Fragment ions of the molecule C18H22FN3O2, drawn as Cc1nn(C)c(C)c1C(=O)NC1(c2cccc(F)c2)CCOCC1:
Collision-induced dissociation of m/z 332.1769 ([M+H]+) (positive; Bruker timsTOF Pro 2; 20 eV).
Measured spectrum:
small peaks (below 5%):
109.0448 [C7H6F+] 111.0922 [C6H11N2+] 135.0614 [C9H8F+] 149.0767 [C10H10F+]
mid-size peaks (5-30%):
161.0754 [C11H10F+] 179.0870 [C11H12FO+]
big peaks (above 30% of base peak):
137.0714 [C7H9N2O+] 154.0978 [C7H12N3O+]
CCS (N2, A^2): 175.7
